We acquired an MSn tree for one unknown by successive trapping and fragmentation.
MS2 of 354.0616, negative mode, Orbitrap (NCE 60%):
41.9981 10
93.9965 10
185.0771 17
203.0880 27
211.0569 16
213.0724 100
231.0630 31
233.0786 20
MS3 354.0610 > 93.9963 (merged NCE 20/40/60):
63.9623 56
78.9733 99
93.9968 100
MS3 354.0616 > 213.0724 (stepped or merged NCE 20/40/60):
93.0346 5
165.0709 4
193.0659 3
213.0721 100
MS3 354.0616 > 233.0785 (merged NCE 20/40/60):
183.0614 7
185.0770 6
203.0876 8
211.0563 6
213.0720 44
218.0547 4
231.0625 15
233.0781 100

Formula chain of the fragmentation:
C16H14F2NO4S- -(C15H10F2O2)-> CH4NO2S-
C16H14F2NO4S- -(C2H4FNO3S)-> C14H10FO-
C16H14F2NO4S- -(C2H3NO3S)-> C14H11F2O-
1. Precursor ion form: [M-H]-
2. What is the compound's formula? C16H15F2NO4S
3. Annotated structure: CC(C(=O)NS(C)(=O)=O)c1ccc(-c2ccc(O)c(F)c2)c(F)c1
4. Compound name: 2-{2,3'-difluoro-4'-hydroxy-[1,1'-biphenyl]-4-yl}-N-methanesulfonylpropanamide
